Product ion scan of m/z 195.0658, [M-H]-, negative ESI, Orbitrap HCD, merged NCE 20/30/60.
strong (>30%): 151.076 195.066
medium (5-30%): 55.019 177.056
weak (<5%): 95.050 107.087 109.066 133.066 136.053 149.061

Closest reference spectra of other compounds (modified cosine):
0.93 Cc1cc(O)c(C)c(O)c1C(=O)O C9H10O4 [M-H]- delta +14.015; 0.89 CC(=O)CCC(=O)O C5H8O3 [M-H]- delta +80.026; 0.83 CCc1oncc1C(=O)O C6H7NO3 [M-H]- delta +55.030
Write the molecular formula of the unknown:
C10H12O4
Main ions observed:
177.056 C10H9O3-, 151.076 C9H11O2-, 136.053 C8H8O2-
Which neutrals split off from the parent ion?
H2O (water) to 177.056, CO2 (carbon dioxide) to 151.076
Compound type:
Benzenoids > Benzene and substituted derivatives > Benzoic acids and derivatives
Compound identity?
2,4-dihydroxy-3,5,6-trimethylbenzoic acid
SMILES:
Cc1c(C)c(C(=O)O)c(O)c(C)c1O
Producer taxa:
Umbelopsis ramanniana, Aspergillus nidulans
